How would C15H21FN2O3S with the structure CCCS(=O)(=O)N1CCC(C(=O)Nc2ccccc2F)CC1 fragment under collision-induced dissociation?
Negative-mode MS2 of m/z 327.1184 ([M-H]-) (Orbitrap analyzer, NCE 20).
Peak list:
```text
• <p m="107.017" h="13"/>
• <p m="110.041" h="10"/>
• <p m="122.028" h="10"/>
• <p m="148.044" h="5"/>
• <p m="201.104" h="3"/>
• <p m="221.109" h="29"/>
• <p m="243.150" h="3"/>
• <p m="307.112" h="31"/>
• <p m="327.118" h="100"/>
```
